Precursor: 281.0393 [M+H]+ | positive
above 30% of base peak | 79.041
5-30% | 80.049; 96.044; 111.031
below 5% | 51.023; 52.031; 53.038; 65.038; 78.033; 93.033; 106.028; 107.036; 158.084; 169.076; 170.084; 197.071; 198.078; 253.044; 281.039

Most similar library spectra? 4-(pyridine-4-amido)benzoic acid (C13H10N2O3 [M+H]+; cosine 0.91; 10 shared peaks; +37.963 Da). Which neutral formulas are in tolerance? C12H9FN2O3S (+0.8 ppm), C6H15Cl2FN4OS (-2.7 ppm), C7H4F4N6O2 (-4.2 ppm); 31 CHNOPSFCl formulas within 5 ppm. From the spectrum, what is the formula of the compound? C12H9FN2O3S. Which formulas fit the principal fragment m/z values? 106.028 C6H4NO+; 80.049 C5H6N+; 79.041 C5H5N+. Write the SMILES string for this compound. c1cc(C(=O)Nc2ccc(S(=O)(=O)F)cc2)ccn1. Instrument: Orbitrap ID-X. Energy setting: NCE 60%.
